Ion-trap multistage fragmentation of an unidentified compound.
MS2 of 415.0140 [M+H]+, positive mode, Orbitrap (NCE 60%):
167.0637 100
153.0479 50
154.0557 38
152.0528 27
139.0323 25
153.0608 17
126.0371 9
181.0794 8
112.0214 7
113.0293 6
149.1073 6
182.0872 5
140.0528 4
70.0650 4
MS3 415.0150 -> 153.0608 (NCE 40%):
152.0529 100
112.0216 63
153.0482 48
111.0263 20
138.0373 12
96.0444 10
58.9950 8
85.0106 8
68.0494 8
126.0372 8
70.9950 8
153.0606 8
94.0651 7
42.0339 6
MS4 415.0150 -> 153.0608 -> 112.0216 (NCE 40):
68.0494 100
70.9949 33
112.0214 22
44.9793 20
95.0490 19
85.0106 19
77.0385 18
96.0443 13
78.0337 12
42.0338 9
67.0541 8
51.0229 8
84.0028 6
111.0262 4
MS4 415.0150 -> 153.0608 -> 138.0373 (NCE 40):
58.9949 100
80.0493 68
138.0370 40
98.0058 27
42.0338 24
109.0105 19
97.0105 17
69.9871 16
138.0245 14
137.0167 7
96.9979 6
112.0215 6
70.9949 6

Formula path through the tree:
C16H20BrN2O2S2+ -(C8H9BrNO2S)-> C8H11NS+ -(C3H5)-> C5H6NS+
C16H20BrN2O2S2+ -(C8H9BrNO2S)-> C8H11NS+ -(CH3)-> C7H8NS+
What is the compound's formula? C16H19BrN2O2S2
2D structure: Cc1ccc(Br)c(S(=O)(=O)N(C)C2CCCc3nc(C)sc32)c1
